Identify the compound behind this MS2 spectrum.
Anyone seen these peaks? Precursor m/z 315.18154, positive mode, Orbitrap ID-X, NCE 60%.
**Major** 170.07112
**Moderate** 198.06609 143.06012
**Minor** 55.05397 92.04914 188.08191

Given [M+H]+, one obtains M = 315.18154 - 1.0073 = 314.1743 Da.
At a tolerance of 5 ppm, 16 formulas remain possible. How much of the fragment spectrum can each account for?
C17H22N4O2 0.0 ppm, 100%
C8H24FN8O2P -0.4 ppm, 98%
C9H26N6O4S +2.0 ppm, 93%
C12H23ClN8 +2.7 ppm, 12%
C10H19FN10O +4.9 ppm, 11%
C17H22N4O2 accounts for the largest share of fragment intensity and is selected (0.0 ppm, RDBE 9).
Reading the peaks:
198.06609 C11H8N3O+, loss of C6H15NO
170.07112 C10H8N3+, loss of C7H15NO2
What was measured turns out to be CCC(C)C(CO)NC(=O)c1cccc(Nc2ncccn2)c1, i.e. C17H22N4O2.
